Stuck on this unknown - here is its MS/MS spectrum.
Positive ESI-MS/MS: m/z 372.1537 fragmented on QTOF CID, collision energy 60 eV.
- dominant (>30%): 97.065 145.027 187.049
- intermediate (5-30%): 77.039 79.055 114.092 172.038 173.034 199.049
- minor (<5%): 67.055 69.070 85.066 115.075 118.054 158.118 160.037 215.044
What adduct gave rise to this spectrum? [M+H]+. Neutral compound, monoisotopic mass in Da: 371.1457. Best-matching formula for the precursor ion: C17H21F3N3O3+. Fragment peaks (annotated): 215.044 C9H6F3N2O+; 199.049 C9H6F3N2+; 187.049 C8H6F3N2+; 145.027 C7H4F3+; 114.092 C6H12NO+; 97.065 C6H9O+; 79.055 C6H7+; 77.039 C6H5+. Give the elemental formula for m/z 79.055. C6H7+. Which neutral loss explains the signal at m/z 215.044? C8H15NO2. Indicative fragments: 77.039 = phenyl. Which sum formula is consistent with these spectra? C17H20F3N3O3. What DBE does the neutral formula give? 8. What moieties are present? alcohol; tertiary amine; benzene ring; trifluoromethyl. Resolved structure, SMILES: CN(Cc1nc(-c2ccc(C(F)(F)F)cc2)no1)C1(CO)CCOCC1. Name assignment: {4-[methyl({3-[4-(trifluoromethyl)phenyl]-1,2,4-oxadiazol-5-yl}methyl)amino]oxan-4-yl}methanol.
